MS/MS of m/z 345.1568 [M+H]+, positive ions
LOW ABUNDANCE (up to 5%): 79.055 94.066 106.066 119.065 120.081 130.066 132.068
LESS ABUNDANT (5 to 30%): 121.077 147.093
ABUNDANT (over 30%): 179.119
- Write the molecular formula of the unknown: C17H20N4O4
- Determine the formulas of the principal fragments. 179.119 C10H15N2O+; 147.093 C9H11N2+; 121.077 C7H9N2+; 120.081 C8H10N+
- 2D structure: O=C(NC1CCCc2cn(CCOC)nc21)c1cncc(C(=O)O)c1
- Instrument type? Bruker timsTOF Pro 2
- Which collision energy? 40 eV
